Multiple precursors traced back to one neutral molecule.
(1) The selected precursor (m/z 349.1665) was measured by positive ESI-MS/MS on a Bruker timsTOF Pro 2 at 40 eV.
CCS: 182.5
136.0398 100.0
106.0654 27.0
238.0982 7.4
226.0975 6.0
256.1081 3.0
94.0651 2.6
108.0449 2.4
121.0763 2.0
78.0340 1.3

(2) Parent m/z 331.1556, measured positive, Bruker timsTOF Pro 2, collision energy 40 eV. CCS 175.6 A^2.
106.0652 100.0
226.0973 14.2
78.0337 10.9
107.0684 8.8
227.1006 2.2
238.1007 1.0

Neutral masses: 348.1592 from 349.1665 as [M+H]+; 348.1589 from 331.1556 as [M+H-H2O]+.
Anyone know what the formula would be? C20H20N4O2. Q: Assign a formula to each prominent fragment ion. from the [M+H-H2O]+ precursor, 226.0973 C13H12N3O+, 106.0652 C7H8N+, 78.0337 C5H4N+. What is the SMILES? Cc1ccc(C(=O)Nc2ccccc2NCCc2ccccn2)c(=O)[nH]1.
